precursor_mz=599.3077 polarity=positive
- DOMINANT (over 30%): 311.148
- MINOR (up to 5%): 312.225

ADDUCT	[2M+Na]+
FORMULA	C15H20N4O2
FRAGMENTS	311.148 C15H20N4NaO2+
INSTRUMENT	Bruker timsTOF Pro 2
COLLISION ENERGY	40 eV
CCS	253.1
